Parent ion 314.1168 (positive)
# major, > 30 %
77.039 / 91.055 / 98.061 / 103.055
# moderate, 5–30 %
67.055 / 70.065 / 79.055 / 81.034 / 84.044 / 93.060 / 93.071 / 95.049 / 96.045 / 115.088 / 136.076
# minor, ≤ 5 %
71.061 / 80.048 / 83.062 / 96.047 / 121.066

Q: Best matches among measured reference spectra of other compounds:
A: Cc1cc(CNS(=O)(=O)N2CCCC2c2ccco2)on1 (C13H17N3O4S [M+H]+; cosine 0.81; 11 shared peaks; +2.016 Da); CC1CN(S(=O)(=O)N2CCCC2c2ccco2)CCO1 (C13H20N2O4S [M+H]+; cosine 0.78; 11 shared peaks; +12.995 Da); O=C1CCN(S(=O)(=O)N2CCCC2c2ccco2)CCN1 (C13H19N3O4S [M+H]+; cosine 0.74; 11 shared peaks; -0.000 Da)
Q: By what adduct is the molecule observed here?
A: [M+H]+
Q: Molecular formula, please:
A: C13H19N3O4S
Q: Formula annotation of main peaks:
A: 103.055 C8H7+; 98.061 C5H8NO+; 77.039 C6H5+
Q: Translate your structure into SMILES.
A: O=C1CCC(CNS(=O)(=O)N2CCCC2c2ccco2)N1
Q: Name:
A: 2-(furan-2-yl)-N-[(5-oxopyrrolidin-2-yl)methyl]pyrrolidine-1-sulfonamide
Q: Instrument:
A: Bruker timsTOF Pro 2
Q: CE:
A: 60 eV
Q: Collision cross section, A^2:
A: 162.5
